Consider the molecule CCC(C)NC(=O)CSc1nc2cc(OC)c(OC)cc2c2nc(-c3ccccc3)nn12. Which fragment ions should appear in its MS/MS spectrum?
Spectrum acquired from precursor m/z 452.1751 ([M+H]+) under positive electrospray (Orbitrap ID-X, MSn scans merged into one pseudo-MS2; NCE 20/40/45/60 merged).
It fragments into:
452.175, 73% = C23H26N5O3S+; 379.086, 79% = C19H15N4O3S+; 351.091, 37% = C18H15N4O2S+; 323.114, 63%; 220.030, 100%; 205.007, 60%; 177.012, 25%; 119.036, 48%
